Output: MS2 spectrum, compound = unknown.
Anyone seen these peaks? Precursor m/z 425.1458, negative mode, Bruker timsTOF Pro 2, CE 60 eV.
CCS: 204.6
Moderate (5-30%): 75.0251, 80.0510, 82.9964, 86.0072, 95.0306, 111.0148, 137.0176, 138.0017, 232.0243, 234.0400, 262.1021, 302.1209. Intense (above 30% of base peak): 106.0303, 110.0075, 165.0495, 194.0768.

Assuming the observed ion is [M-H]-, M is 425.1458 + 1.0073 = 426.1531 Da.
Formula: C22H23FN4O2S, +1.2 ppm, RDBE 13 (one of 200 candidates at 10 ppm).
Taking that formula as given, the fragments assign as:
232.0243 C12H7FNOS-, loss of C10H15N3O
165.0495 C8H9N2S-, loss of C14H13FN2O2
138.0017 C6H4NOS-, loss of C16H18FN3O
110.0075 C5H4NS-, loss of C17H18FN3O2
95.0306 C6H4F-, loss of C16H18N4O2S
These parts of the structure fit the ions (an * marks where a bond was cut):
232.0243 *c1sc(NC(=O)c2cccc(F)c2)cc1C
110.0075 *Nc1cc(C)c(*)s1
95.0306 *c1cccc(F)c1
Correct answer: c1c(F)cccc1C(=O)Nc1cc(C)c(C(=O)N2CCCC(c3ccnn3C)C2)s1 with formula C22H23FN4O2S
